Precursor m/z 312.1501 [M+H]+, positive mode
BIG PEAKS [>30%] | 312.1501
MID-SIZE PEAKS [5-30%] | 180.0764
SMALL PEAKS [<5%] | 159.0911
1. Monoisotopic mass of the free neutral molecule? 311.1434
2. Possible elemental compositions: C10H22FN5O3S (+0.3 ppm), C10H19F6N3O (-1.3 ppm), C11H26N3O3PS (-1.4 ppm), C18H18FN3O (-1.8 ppm), C14H27Cl2NO2 (+3.0 ppm); 15 CHNOPSFCl formulas within 5 ppm
3. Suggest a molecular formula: C18H18FN3O
4. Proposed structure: Cc1ccc2nc(C)c(C(=O)N(C)Cc3ccc(F)cc3)n2c1
5. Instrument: Orbitrap ID-X
6. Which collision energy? 20% (normalized)
